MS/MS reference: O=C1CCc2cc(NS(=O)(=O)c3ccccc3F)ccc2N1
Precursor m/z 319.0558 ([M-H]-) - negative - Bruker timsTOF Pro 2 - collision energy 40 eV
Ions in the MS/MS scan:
{"mz_values": [161.072, 233.072, 235.087, 160.064, 207.056, 193.077, 319.055, 255.093],
 "intensity_values": [1000, 935, 856, 803, 752, 430, 351, 303],
 "assignment": ["C9H9N2O-", "", "", "C9H8N2O-", "", "", "C15H12FN2O3S-", ""]}
